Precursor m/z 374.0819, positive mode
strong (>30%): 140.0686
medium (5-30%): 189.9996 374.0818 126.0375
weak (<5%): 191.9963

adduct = [M+H]+
candidate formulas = C9H19F3NO9P (-0.9 ppm), C12H18F3N3O3S2 (+1.2 ppm), C17H12F5NO3 (+2.4 ppm), C12H21FNO7PS (-3.8 ppm), C8H17F5N5O2PS (-3.9 ppm); 144 CHNOPSFCl formulas within 10 ppm
formula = C12H18F3N3O3S2
fragments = 189.9996 C6H8NO2S2+, 140.0686 C5H9F3N+
smiles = O=C(NCc1ccc(S(=O)(=O)NC)s1)C(C)N(C)CC(F)(F)F
name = 2-[methyl(2,2,2-trifluoroethyl)amino]-N-{[5-(methylsulfamoyl)thiophen-2-yl]methyl}propanamide
instrument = Bruker timsTOF Pro 2
collision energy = 20 eV
ccs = 181.1
